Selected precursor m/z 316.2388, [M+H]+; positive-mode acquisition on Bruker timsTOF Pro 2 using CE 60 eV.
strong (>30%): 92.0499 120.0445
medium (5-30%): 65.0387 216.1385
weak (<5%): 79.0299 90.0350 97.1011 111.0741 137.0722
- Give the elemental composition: C19H29N3O
- Which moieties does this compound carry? amide, tertiary amine, aniline nitrogen, benzene ring, piperazine
- Report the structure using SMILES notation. CC1CCC(Nc2ccc(C(=O)N3CCN(C)CC3)cc2)CC1
